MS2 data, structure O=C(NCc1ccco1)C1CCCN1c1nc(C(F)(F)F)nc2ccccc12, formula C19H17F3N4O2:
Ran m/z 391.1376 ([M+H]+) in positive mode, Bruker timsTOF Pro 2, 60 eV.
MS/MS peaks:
M/Z & rel_int % & annotation \\
78.015 & 5 &  \\
81.034 & 15 & C5H5O+ \\
129.045 & 12 & C8H5N2+ \\
153.045 & 5 & C10H5N2+ \\
170.072 & 10 & C10H8N3+ \\
178.034 & 10 & C9H4F2N2+ \\
179.041 & 6 & C9H5F2N2+ \\
192.050 & 7 & C10H6F2N2+ \\
197.032 & 5 & C9H4F3N2+ \\
198.040 & 39 & C9H5F3N2+ \\
206.056 & 6 &  \\
212.056 & 30 &  \\
214.059 & 7 & C9H7F3N3+ \\
218.053 & 16 & C11H6F2N3+ \\
219.062 & 4 &  \\
226.062 & 8 &  \\
237.063 & 8 & C12H8F3N2+ \\
238.059 & 100 & C11H7F3N3+ \\
246.084 & 6 & C13H10F2N3+ \\
266.090 & 12 & C13H11F3N3+ \\
CCS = 185.7
